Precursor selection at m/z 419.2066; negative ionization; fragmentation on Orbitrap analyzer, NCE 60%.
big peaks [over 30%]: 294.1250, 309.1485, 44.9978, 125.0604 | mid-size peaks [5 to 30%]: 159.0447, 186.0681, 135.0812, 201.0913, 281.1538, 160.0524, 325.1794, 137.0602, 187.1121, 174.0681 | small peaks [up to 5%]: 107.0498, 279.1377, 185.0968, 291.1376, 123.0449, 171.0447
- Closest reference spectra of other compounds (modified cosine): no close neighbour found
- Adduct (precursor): [M+HCOO]-
- Give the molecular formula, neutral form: C22H30O5
- Connectivity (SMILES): C1=CC2(C)C(=CC1=O)C(C)CC1C2C(O)CC2(C)C1CCC2(O)C(=O)CO
- Identity: methylprednisolone
